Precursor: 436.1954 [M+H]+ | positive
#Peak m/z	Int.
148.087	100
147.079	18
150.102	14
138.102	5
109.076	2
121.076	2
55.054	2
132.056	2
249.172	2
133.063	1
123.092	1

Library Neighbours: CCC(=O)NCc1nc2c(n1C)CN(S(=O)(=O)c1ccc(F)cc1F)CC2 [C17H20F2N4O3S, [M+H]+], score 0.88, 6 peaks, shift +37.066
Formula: C21H24F3N5O2
Smiles: Cn1c(CNC(=O)C2CCC2)nc2c1CN(C(=O)Nc1ccc(C(F)(F)F)cc1)CC2
Instrument: Orbitrap ID-X
Collision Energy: 60% (normalized)
